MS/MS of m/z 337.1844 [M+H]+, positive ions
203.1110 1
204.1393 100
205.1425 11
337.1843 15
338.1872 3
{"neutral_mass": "336.1762", "formula": "C17H22F2N4O", "fragments": "204.1393 C13H18NO+", "groups": "tertiary amine; benzene ring; morpholine", "smiles": "CC1COC(c2ccccc2)C(C)N1Cc1ncnn1CC(F)F", "instrument": "Bruker timsTOF Pro 2", "collision_energy": "20 eV", "ccs": "176.5"}
